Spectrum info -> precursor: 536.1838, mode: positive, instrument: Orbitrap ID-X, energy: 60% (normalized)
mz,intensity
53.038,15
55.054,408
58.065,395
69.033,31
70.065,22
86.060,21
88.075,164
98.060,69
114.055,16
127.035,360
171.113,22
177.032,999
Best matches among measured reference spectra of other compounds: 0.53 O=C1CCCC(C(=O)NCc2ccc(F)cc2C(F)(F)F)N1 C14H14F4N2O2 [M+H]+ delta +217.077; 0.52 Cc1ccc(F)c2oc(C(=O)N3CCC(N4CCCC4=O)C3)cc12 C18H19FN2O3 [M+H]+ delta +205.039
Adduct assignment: [M+H]+
What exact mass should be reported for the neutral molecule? 535.1764
What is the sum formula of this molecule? C23H29F4N3O5S
Which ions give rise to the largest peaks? 177.032 C8H5F4+, 98.060 C5H8NO+, 88.075 C4H10NO+, 69.033 C4H5O+, 58.065 C3H8N+, 55.054 C4H7+
How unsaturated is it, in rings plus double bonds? 9
What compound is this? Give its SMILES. CCC(NC(=O)C(CS(=O)(=O)CC1CC1)NC(c1ccc(F)cc1)C(F)(F)F)C(=O)C(=O)NC1CC1
